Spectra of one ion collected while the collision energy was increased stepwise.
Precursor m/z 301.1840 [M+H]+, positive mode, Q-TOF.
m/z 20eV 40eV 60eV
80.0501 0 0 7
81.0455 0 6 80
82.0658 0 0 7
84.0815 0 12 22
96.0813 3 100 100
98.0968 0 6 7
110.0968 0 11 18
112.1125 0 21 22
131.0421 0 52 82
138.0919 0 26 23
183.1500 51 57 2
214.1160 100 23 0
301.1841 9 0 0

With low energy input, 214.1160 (C10H14F2N3+) is the prominent product ion; with high energy input, 96.0813 (C6H10N+) is.
{"fragments": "214.1160 C10H14F2N3+; 183.1500 C10H19N2O+; 138.0919 C8H12NO+; 131.0421 C5H5F2N2+; 112.1125 C7H14N+; 110.0968 C7H12N+; 96.0813 C6H10N+; 84.0815 C5H10N+", "formula": "C14H22F2N4O", "smiles": "CCNC(=O)CC1CCCCN1Cc1nccn1C(F)F", "name": "2-(1-{[1-(difluoromethyl)-1H-imidazol-2-yl]methyl}piperidin-2-yl)-N-ethylacetamide"}
